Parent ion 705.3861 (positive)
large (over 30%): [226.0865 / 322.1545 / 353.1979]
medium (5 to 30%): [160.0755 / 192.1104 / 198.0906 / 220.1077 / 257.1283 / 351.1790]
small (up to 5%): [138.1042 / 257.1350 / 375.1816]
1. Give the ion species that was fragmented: [2M+H]+
2. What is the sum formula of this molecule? C20H24N4O2
3. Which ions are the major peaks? 353.1979 C20H25N4O2+, 322.1545 C19H20N3O2+, 226.0865 C14H12NO2+, 198.0906 C13H12NO+, 160.0755 C10H10NO+
4. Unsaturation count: 11
5. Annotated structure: O=C(C1CC(=O)N(C)C1c1cnn(C)c1C)N1CCCc2ccccc21
6. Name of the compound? (4S,5S)-5-(1,5-dimethyl-1H-pyrazol-4-yl)-1-methyl-4-(1,2,3,4-tetrahydroquinoline-1-carbonyl)pyrrolidin-2-one
7. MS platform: Bruker timsTOF Pro 2
8. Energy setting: stepped 20/40/60 eV
9. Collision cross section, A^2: 273.8
